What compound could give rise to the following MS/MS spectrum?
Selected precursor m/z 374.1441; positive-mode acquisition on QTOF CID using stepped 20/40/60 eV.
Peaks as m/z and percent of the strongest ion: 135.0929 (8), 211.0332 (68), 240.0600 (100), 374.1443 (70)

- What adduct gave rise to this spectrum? [M+H]+
- Calculate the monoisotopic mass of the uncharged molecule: 373.1361
- Which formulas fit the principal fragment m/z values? 240.0600 C13H10N3S+; 211.0332 C12H7N2S+; 135.0929 C8H11N2+
- Determine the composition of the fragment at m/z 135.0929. C8H11N2+
- Going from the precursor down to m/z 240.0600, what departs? C8H10N2
- Provide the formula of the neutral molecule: C21H19N5S
- SMILES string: c1ccc2c(N3CCc4c(ncn4C4CC4)C3)nc(-c3ccsc3)nc2c1
- Library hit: 4-{1-cyclopropyl-1H,4H,5H,6H,7H-imidazo[4,5-c]pyridin-5-yl}-2-(thiophen-3-yl)quinazoline
